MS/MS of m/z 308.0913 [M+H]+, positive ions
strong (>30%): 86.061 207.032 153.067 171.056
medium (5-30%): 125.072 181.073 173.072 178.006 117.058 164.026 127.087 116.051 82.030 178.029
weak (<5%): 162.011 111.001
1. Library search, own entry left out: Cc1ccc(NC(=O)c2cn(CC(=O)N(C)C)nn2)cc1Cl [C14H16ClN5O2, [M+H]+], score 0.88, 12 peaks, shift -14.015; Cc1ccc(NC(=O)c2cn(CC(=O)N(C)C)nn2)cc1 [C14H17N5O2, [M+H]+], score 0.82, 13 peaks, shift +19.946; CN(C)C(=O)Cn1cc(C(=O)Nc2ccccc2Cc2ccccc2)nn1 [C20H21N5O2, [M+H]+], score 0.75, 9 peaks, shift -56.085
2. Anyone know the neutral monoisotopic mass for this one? 307.0836
3. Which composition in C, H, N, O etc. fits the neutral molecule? C13H14ClN5O2
4. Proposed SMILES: c1ccc(Cl)cc1NC(=O)c1cn(CC(=O)N(C)C)nn1
5. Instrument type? Bruker timsTOF Pro 2
6. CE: stepped 20/40/60 eV
7. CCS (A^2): 169.8
